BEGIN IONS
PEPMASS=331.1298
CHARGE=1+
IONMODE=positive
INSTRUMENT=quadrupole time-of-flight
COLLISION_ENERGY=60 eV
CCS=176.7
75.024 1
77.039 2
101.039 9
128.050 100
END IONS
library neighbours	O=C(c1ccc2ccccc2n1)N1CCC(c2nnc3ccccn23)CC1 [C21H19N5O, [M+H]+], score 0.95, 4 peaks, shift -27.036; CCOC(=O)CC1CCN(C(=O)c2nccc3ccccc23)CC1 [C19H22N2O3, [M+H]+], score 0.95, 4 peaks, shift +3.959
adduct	[M+H]+
formula	C17H18N2O5
diagnostic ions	77.039 = phenyl
smiles	C(NC(=O)c1nccc2ccccc12)(C(=O)OCC)C(=O)OCC
